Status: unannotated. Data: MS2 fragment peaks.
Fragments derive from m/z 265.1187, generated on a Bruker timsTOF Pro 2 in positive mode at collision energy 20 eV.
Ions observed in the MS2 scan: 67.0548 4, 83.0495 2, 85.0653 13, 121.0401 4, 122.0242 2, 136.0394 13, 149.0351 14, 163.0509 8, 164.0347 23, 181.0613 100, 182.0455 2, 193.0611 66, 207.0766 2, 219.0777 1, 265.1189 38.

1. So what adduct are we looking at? [M+H]+
2. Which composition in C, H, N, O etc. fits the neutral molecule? C13H16N2O4
3. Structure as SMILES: COC(=O)c1cccc(C(=O)NC2CCOCC2)n1
